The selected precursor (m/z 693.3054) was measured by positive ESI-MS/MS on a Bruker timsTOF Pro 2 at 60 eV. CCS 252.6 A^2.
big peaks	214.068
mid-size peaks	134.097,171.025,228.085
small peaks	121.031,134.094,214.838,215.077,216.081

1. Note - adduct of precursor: [2M+H]+
2. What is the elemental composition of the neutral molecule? C19H20F2N2O2
3. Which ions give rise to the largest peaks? 216.081 C16H10N+, 171.025 C8H5F2O2+
4. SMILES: CN1CCN(C(=O)c2ccc(OC(F)F)cc2)C(c2ccccc2)C1
